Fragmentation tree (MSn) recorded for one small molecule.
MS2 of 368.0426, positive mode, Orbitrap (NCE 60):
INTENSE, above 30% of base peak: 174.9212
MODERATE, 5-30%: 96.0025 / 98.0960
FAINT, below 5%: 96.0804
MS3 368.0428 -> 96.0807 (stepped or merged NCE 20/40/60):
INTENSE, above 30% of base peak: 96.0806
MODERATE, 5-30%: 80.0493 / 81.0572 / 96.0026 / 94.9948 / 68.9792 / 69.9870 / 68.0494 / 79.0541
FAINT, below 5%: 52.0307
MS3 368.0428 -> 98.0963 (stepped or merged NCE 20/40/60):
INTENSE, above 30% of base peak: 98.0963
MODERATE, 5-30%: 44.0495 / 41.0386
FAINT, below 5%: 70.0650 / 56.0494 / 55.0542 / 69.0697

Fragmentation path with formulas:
C15H19BrN3OS+ -(C9H9BrN2OS)-> C6H10N+
C15H19BrN3OS+ -(C9H7BrN2OS)-> C6H12N+
{"adduct": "[M+H]+", "formula": "C15H18BrN3OS", "smiles": "Brc1ccc(CN2CCCC(COc3ncccn3)C2)s1"}
